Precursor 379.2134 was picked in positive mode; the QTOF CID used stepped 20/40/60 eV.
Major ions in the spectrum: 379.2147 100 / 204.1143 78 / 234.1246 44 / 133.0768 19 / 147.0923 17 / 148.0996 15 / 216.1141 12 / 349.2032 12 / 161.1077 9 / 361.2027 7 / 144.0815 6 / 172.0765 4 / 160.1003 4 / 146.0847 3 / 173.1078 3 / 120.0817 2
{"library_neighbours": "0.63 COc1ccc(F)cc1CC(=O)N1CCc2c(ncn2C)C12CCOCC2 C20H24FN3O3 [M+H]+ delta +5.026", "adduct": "[M+H]+", "neutral_mass": "378.2056", "formula": "C22H26N4O2", "smiles": "Cn1cnc2c1CCN(C(=O)Cc1cc3ccccc3n1C)C21CCOCC1"}
